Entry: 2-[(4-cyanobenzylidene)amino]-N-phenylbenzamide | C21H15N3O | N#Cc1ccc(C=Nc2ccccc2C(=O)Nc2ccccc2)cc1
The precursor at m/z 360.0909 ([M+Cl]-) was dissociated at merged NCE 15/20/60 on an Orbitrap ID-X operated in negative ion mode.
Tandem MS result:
102.0339 28
232.0629 59
324.1129 100 C21H14N3O-
